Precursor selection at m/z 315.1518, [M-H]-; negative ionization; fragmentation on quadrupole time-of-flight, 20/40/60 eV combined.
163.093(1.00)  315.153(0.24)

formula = C18H21FN2O2
smiles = Cc1noc(C)c1CNC(=O)C1(c2cccc(F)c2)CCCC1
name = N-[(3,5-dimethyl-1,2-oxazol-4-yl)methyl]-1-(3-fluorophenyl)cyclopentane-1-carboxamide
